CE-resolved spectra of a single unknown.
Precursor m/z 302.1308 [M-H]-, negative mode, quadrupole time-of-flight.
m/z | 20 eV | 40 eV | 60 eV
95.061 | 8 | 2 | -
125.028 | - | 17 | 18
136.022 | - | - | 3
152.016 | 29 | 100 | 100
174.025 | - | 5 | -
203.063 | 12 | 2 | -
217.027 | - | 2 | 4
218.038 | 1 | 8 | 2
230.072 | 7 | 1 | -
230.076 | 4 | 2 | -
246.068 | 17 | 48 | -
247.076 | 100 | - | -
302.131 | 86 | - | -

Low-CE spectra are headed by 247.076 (C12H10FN3O2-); high-CE spectra are headed by 152.016 (C7H3FNO2-).
Formula	C16H18FN3O2
Smiles	CCn1cc(C(=O)Nc2ccc(F)cc2OCC2CC2)cn1
